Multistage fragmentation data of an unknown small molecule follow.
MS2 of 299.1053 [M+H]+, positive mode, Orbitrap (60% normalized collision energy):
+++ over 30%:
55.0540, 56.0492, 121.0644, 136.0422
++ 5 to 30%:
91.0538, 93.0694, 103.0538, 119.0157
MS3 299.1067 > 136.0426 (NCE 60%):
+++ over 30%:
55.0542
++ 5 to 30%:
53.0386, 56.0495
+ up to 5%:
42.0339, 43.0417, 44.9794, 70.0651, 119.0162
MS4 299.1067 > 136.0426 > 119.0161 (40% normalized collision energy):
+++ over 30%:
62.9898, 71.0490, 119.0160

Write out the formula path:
C13H19N2O4S+ -(C9H9NO2)-> C4H10NO2S+ -(H3N)-> C4H7O2S+
formula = C13H18N2O4S
smiles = O=C(NCCc1ccc(O)cc1)NC1CCS(=O)(=O)C1
